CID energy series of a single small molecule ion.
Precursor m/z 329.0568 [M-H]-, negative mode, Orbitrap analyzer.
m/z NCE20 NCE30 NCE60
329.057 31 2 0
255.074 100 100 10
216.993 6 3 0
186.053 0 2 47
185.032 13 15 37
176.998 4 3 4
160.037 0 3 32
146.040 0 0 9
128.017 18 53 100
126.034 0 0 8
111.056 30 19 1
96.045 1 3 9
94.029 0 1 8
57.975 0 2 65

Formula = C14H13F3N2O2S
Name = 2-[(4,5-dimethyl-1,3-oxazol-2-yl)sulfanyl]-N-[3-(trifluoromethyl)phenyl]acetamide
Smiles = Cc1nc(SCC(=O)Nc2cccc(C(F)(F)F)c2)oc1C
